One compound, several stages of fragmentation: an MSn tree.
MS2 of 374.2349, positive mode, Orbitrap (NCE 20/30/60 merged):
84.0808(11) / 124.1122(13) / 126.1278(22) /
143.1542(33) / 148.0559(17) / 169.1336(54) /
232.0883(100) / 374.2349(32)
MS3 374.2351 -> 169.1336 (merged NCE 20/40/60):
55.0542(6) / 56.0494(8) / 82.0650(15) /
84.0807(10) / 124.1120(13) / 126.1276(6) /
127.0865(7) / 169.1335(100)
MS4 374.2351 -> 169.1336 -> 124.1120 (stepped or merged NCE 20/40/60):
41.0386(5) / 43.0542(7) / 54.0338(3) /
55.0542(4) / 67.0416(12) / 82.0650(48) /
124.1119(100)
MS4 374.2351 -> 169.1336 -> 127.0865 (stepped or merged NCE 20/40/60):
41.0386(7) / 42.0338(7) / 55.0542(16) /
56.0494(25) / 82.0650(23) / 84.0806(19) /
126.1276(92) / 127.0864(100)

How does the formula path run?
C20H29FN5O+ -(C11H12FN3)-> C9H17N2O+ -(CH3NO)-> C8H14N+
C20H29FN5O+ -(C11H12FN3)-> C9H17N2O+ -(C3H6)-> C6H11N2O+
1. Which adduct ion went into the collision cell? [M+H]+
2. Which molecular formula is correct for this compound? C20H28FN5O
3. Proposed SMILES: CCCN1CCC(CNC(=O)NCc2ccc(-n3ccnc3C)c(F)c2)C1
